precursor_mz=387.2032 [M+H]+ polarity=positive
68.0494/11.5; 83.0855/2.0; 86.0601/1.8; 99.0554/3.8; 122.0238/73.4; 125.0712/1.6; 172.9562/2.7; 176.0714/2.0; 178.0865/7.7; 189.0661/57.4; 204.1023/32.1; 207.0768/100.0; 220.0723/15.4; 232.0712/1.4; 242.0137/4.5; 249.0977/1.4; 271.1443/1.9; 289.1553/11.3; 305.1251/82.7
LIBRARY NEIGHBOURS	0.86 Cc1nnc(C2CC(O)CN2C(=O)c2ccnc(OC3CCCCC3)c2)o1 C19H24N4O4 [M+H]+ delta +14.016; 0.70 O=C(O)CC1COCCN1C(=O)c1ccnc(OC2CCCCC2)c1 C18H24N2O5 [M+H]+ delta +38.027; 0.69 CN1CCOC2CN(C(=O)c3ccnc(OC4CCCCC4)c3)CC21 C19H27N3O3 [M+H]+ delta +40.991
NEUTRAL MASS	386.1954
FORMULA	C20H26N4O4
SMILES	CCc1nnc(C2CC(O)CN2C(=O)c2ccnc(OC3CCCCC3)c2)o1
INSTRUMENT	Orbitrap ID-X
COLLISION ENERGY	30% (normalized)
